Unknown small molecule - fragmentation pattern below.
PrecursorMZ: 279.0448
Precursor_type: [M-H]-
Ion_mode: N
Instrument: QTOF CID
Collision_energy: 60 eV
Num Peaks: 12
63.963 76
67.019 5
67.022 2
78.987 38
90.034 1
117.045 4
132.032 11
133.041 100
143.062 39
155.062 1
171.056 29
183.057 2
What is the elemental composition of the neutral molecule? C12H12N2O4S. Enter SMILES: CS(=O)(=O)Nc1ccccc1NC(=O)c1ccco1.
